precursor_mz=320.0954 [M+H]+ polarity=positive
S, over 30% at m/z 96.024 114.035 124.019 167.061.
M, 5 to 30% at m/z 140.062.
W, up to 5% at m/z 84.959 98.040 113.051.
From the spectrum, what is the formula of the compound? C14H11F2N5O2
Write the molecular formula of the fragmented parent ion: C14H12F2N5O2+
Formula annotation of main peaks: 167.061 C8H8FN2O+; 124.019 C6H3FNO+; 96.024 C5H3FN+
Identify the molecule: 4-(5-Fluoropyridine-3-carbonyl)-1-(5-fluoropyrimidin-2-yl)piperazin-2-one
Compound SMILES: O=C(c1cncc(F)c1)N1CCN(c2ncc(F)cn2)C(=O)C1
MS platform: Orbitrap ID-X
Collision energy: NCE 60
